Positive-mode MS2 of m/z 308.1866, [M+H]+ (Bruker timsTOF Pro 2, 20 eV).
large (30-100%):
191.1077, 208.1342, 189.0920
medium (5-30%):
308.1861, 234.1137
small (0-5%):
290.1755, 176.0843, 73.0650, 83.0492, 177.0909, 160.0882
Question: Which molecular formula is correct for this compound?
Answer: C17H25NO4
Question: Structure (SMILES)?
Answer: COc1cc(CC2CN(C(=O)C(O)C(C)C)C2)cc(OC)c1
Question: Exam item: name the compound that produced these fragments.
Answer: (2S)-1-{3-[(3,5-dimethoxyphenyl)methyl]azetidin-1-yl}-2-hydroxy-3-methylbutan-1-one
